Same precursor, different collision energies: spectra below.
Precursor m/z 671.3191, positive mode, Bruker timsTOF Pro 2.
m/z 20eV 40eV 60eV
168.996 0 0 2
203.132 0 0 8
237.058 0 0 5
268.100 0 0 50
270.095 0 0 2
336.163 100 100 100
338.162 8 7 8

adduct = [2M+H]+
formula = C18H25NO3S
smiles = CC1CCN(C(=O)c2ccc(S(=O)(=O)C3CCCC3)cc2)CC1
name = 1-[4-(cyclopentanesulfonyl)benzoyl]-4-methylpiperidine
